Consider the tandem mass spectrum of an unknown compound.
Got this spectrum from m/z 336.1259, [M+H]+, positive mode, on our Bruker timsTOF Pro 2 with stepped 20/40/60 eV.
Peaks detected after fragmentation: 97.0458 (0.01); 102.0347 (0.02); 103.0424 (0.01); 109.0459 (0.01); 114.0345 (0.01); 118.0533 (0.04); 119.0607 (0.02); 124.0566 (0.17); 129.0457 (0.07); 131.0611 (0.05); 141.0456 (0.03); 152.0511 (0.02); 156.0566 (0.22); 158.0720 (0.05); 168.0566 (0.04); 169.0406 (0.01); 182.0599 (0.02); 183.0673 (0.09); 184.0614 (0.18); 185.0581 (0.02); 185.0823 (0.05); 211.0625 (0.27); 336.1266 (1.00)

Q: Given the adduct [M+H]+, what is the neutral mass? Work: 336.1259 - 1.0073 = 335.1186 Da.
formula_candidates=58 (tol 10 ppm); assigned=C18H14FN5O; error=+1.1 ppm; rdbe=14
Proposed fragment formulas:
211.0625 C11H7N4O+, loss of C7H8FN
185.0823 C10H9N4+, loss of C8H6FNO
124.0566 C7H7FN+, loss of C11H8N4O
Substructure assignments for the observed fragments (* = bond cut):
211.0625 *C(=O)c1ccc(-n2ncc(C#N)c2N)cc1
185.0823 *c1ccc(-n2ncc(C#N)c2N)cc1
124.0566 *Nc1ccc(F)cc1C
Output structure Cc1cc(F)ccc1NC(=O)c1ccc(-n2ncc(C#N)c2N)cc1, formula C18H14FN5O.
